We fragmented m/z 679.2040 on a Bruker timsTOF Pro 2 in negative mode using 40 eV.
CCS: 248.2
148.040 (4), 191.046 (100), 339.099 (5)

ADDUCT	[2M-H]-
FORMULA	C18H16N2O5
FRAGMENTS	339.099 C18H15N2O5-; 191.046 C9H7N2O3-; 148.040 C8H6NO2-
SMILES	O=C1COc2cc(C(=O)NCC(C(=O)O)c3ccccc3)ccc2N1
